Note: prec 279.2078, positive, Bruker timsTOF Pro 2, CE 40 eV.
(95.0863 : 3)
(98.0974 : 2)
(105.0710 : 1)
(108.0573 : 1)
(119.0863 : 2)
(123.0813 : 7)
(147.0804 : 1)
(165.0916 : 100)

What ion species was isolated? [M+H]+
Suggest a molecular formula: C16H26N2O2
PRECURSOR_FORMULA: C16H27N2O2+
What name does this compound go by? 1-[1-(5-tert-butyl-2-methylfuran-3-carbonyl)piperidin-4-yl]methanamine
Propose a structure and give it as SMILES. Cc1oc(C(C)(C)C)cc1C(=O)N1CCC(CN)CC1
